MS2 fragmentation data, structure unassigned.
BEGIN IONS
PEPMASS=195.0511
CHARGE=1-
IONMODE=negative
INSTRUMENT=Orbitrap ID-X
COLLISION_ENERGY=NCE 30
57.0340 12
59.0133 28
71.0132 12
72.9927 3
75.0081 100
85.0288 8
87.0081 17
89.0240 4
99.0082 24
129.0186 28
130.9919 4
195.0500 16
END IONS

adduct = [M-H]-
formula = C6H12O7
class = Carbohydrates and carbohydrate conjugates
smiles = O=C(O)C(O)C(O)C(O)C(O)CO
name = gluconic acid
